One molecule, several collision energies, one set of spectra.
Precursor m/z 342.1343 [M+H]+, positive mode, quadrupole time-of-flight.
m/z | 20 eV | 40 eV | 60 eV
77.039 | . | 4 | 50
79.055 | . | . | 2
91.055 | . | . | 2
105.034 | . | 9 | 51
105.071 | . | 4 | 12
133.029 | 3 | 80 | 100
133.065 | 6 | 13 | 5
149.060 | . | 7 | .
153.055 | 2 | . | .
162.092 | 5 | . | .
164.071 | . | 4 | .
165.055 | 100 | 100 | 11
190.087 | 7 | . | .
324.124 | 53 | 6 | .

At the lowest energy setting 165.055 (C9H9O3+) is the base peak; at the highest, 133.029 (C8H5O2+) is.
FRAGMENTS	324.124 C19H18NO4+; 165.055 C9H9O3+; 133.065 C9H9O+; 133.029 C8H5O2+; 105.071 C8H9+; 105.034 C7H5O+; 77.039 C6H5+
FORMULA	C19H19NO5
SMILES	COc1ccc(CNC(=O)C2CCOc3ccccc32)cc1C(=O)O
